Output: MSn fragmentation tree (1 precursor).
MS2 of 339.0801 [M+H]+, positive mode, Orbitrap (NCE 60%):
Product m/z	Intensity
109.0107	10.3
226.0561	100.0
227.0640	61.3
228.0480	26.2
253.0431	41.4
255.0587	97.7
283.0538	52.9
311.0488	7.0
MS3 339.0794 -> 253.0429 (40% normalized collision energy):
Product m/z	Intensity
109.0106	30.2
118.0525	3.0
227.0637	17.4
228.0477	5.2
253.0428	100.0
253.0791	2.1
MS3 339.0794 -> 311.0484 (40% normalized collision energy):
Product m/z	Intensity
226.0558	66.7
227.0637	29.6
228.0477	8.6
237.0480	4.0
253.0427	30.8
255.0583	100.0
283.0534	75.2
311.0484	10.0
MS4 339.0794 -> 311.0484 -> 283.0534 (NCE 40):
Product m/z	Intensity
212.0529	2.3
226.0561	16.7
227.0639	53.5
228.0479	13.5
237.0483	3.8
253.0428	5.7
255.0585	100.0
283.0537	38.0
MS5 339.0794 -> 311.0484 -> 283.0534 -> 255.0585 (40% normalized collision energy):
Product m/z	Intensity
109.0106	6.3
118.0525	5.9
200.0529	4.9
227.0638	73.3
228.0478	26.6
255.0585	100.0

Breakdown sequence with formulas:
C18H15N2O3S+ -(C4H6O2)-> C14H9N2OS+
C18H15N2O3S+ -(C2H4)-> C16H11N2O3S+ -(CO)-> C15H11N2O2S+ -(CO)-> C14H11N2OS+
Formula: C18H14N2O3S
Smiles: O=C(Nc1ccc(-c2nc3ccccc3s2)cc1)C1=COCCO1
